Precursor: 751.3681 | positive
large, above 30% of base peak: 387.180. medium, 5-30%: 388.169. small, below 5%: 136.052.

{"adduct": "[2M+Na]+", "formula": "C21H24N4O2", "groups": "amide, secondary amine, benzene ring, pyridine, piperidine", "name": "N-phenyl-1-(5,6,7,8-tetrahydro-1,7-naphthyridine-2-carbonyl)piperidine-4-carboxamide", "smiles": "c1ccc(NC(=O)C2CCN(C(=O)c3ccc4c(n3)CNCC4)CC2)cc1", "instrument": "Bruker timsTOF Pro 2", "collision_energy": "60 eV", "ccs": "269.3"}
